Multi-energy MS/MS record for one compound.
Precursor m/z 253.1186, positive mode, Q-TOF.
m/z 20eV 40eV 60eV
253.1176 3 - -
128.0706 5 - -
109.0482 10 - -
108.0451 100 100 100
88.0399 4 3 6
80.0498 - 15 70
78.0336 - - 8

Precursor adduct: [M+H]+
Fragment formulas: 108.0451 C6H6NO+; 80.0498 C5H6N+
Which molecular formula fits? C12H16N2O4
2D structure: Cn1cccc1C(=O)N1CCOC(CC(=O)O)C1
